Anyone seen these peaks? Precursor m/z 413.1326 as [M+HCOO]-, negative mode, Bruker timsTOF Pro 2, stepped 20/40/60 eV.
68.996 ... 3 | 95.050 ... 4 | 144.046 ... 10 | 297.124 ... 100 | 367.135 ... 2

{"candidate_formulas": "C24H20N2S (-0.9 ppm), C18H19F3N2O3 (-1.0 ppm), C11H25ClF3N4O2P (-3.2 ppm), C17H27Cl2FO3 (+6.2 ppm), C16H27ClFO4P (+6.6 ppm); 103 CHNOPSFCl formulas within 10 ppm", "formula": "C18H19F3N2O3", "smiles": "O=C(Cn1ccc2ccccc2c1=O)N1CCCC(O)(C(F)(F)F)CC1", "name": "2-{2-[4-hydroxy-4-(trifluoromethyl)azepan-1-yl]-2-oxoethyl}-1,2-dihydroisoquinolin-1-one"}
